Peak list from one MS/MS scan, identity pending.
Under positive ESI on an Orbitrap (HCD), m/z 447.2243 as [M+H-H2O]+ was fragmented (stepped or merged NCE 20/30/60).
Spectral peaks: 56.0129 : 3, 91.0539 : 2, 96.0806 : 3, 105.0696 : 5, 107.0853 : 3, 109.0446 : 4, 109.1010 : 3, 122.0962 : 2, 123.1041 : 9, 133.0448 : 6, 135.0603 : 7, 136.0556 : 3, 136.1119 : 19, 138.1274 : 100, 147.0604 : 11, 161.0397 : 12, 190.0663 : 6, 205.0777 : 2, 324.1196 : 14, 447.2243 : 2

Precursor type [M+H-H2O]+; M(neutral) = 447.2243 + 17.0033 = 464.2276 Da.
Formula: C28H30F2N2O2, +0.1 ppm, RDBE 14 (one of 94 candidates at 5 ppm).
Interpretation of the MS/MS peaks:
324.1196 C20H16F2NO+, loss of C8H13N
190.0663 C11H9FNO+, loss of C17H20FN
161.0397 C10H6FO+, loss of C18H23FN2
147.0604 C10H8F+, loss of C18H21FN2O
138.1274 C9H16N+, loss of C19H13F2NO
136.1119 C9H14N+, loss of C19H15F2NO
135.0603 C9H8F+, loss of C19H21FN2O
133.0448 C9H6F+, loss of C19H23FN2O
123.1041 C8H13N+, loss of C20H16F2NO
The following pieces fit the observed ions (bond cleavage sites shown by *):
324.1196 *CN1CC(=Cc2ccc(F)cc2)C(=O)C(=Cc2ccc(F)cc2)C1
138.1274 *CC1=CC(C)(C)N(*)C1(C)C
136.1119 *CC1=CC(C)(C)N(*)C1(C)C
123.1041 *C1=CC(C)(C)N(*)C1(C)C
The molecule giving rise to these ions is CC1(C)C=C(CN2CC(=Cc3ccc(F)cc3)C(=O)C(=Cc3ccc(F)cc3)C2)C(C)(C)N1O (C28H30F2N2O2).
